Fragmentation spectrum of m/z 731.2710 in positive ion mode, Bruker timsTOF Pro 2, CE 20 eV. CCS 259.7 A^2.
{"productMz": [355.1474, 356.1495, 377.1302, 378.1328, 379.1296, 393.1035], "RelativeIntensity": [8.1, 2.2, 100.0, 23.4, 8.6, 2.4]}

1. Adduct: [2M+Na]+
2. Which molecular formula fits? C20H22N2O2S
